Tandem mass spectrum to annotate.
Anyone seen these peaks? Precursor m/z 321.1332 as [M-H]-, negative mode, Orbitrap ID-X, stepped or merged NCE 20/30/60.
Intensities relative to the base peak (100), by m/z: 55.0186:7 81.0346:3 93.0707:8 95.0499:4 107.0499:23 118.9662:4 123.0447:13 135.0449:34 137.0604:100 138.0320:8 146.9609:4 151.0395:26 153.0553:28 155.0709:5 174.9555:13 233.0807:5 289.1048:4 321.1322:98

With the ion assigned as [M-H]-, the free molecule has mass 321.1332 + 1.0073 = 322.1405.
At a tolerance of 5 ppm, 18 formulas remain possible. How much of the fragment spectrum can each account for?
C11H23N4O5P -0.4 ppm, 91%
C10H19FN6O5 +1.2 ppm, 91%
C17H22O6 -3.6 ppm, 91%
C15H21F3O4 +4.0 ppm, 91%
C13H18N6O4 +4.7 ppm, 93%
Rather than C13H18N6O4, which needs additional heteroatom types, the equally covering C17H22O6 is selected (-3.6 ppm, RDBE 7).
Assign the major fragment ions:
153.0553 C8H9O3-, loss of C9H12O3
151.0395 C8H7O3-, loss of C9H14O3
138.0320 C7H6O3-, loss of C10H15O3
137.0604 C8H9O2-, loss of C9H12O4
135.0449 C8H7O2-, loss of C9H14O4
123.0447 C7H7O2-, loss of C10H14O4
107.0499 C7H7O-, loss of C10H14O5
93.0707 C7H9-, loss of C10H12O6
55.0186 C3H3O-, loss of C14H18O5
The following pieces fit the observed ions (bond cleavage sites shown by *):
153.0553 *C1=C(C)C(=O)C(O)C(*)(C)C1O
151.0395 *C1=C(C)C(=O)C(O)C(*)(C)C1O
137.0604 *Oc1cc(C)cc(O)c1C
135.0449 *Oc1cc(C)cc(O)c1C
Note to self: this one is C1(=O)C(C)=C(Oc2cc(C)cc(O)c2C)C(O)C(C)(OC)C1O, C17H22O6.
Class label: Benzene and substituted derivatives / Xylenes
